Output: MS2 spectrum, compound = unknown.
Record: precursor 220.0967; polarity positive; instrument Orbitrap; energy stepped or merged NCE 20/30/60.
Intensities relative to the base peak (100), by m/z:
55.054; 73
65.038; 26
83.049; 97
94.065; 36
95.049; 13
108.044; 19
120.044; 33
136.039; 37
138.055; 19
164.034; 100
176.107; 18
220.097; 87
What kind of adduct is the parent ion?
[M+H]+
Molecular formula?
C12H13NO3
Present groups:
carboxylic acid; amide; benzene ring
Molecular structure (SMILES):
c1(NC(=O)C2CC2C)ccc(C(=O)O)cc1
